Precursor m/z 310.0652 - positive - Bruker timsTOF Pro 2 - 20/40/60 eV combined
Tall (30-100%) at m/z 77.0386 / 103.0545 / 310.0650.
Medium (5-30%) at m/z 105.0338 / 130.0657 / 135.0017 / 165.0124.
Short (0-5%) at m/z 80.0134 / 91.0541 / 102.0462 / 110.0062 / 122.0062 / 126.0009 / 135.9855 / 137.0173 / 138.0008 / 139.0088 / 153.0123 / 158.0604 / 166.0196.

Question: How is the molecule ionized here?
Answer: [M+H]+
Question: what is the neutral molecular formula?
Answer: C16H11N3O2S
Question: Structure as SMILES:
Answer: O=c1c2sccc2ncn1Cc1cc(-c2ccccc2)on1
